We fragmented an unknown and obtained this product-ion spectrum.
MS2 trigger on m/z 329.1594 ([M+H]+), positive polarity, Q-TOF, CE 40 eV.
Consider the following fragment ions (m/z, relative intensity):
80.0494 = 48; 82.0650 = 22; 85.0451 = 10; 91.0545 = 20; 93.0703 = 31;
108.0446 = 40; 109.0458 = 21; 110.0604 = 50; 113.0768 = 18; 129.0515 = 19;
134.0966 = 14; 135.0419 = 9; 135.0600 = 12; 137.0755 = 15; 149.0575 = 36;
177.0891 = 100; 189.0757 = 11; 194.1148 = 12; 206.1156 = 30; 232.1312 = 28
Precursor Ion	C15H20F3N4O+
Fragments	177.0891 C9H12F3+; 110.0604 C6H8NO+; 80.0494 C5H6N+
Formula	C15H19F3N4O
Smiles	C=CCn1cc(C(=O)N2C3CCC2CC(CC(F)(F)F)C3)nn1
